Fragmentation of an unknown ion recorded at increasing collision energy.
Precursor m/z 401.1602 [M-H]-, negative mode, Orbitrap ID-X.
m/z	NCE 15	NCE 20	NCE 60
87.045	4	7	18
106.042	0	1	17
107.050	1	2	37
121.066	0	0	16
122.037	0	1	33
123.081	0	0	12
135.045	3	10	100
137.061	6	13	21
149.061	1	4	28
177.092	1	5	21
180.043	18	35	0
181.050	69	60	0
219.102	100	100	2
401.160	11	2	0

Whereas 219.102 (C13H15O3-) is the most intense fragment under gentle conditions, 135.045 (C8H7O2-) prevails under harsh ones.
FRAGMENTS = 219.102 C13H15O3-, 181.050 C9H9O4-, 180.043 C9H8O4-, 177.092 C11H13O2-, 149.061 C9H9O2-, 137.061 C8H9O2-, 135.045 C8H7O2-, 123.081 C8H11O-
FORMULA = C22H26O7
SMILES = CCCC1=CC2=C(CO1)C(=O)C(C)(OC(=O)c1c(C)cc(OC)cc1O)C(O)C2
